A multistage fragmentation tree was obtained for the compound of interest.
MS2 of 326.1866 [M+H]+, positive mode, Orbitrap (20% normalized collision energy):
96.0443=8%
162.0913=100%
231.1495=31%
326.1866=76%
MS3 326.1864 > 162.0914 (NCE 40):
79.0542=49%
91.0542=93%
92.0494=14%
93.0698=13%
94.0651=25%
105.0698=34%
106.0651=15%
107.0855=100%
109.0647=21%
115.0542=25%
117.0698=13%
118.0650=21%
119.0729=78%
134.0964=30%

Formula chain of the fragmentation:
C19H24N3O2+ -(C9H12N2O)-> C10H12NO+
Deduce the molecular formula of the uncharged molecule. C19H23N3O2. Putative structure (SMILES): Cc1nc(C(C)C)ccc1C(=O)N1CCC(Oc2ccccn2)C1.
